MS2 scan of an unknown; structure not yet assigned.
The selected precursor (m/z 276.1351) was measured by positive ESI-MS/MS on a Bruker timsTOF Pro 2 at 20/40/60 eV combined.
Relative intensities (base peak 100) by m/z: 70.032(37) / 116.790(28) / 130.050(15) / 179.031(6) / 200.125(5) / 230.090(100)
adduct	[M+H]+
formula	C14H17N3O3
smiles	CCOC1(c2nc(-c3cccc(=O)[nH]3)no2)CCCC1
